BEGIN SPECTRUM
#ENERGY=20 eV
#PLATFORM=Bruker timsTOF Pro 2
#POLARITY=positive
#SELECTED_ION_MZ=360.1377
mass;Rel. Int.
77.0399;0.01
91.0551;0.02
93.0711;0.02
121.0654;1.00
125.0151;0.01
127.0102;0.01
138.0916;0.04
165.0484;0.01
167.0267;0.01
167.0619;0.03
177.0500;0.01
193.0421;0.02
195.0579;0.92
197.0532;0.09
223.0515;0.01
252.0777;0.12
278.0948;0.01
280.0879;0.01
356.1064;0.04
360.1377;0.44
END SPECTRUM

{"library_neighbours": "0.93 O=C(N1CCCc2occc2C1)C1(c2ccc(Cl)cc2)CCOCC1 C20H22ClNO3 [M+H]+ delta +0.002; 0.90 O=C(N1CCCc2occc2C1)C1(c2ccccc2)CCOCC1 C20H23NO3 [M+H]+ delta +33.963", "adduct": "[M+K]+", "neutral_mass": "321.1729", "candidate_formulas": "C11H24FN7OS (-0.5 ppm), C14H23N7S (+3.0 ppm), C21H23NO2 (+5.2 ppm), C14H20FN7O (+10.0 ppm); 23 CHNOPSFCl formulas within 10 ppm", "formula": "C21H23NO2", "smiles": "COc1ccccc1C1CC1C(=O)NCC1CCc2ccccc21", "name": "rac-(1R,2R)-N-[(2,3-dihydro-1H-inden-1-yl)methyl]-2-(2-methoxyphenyl)cyclopropane-1-carboxamide"}
